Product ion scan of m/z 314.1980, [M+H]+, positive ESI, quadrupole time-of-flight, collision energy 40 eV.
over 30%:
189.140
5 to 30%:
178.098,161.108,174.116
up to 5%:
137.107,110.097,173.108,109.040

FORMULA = C17H23N5O
SMILES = COc1ccnc(N2CCCC2c2nc3c(n2C)CCCC3)n1
